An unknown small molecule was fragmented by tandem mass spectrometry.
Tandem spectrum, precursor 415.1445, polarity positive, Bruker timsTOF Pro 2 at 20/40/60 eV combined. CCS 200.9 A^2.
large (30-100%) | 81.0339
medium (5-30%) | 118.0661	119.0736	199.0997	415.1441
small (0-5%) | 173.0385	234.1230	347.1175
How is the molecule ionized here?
[M+H]+
Formula:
C20H22N4O4S
SMILES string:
Cc1nn(CC(=O)NCc2ccco2)c(C)c1S(=O)(=O)N1CCc2ccccc21
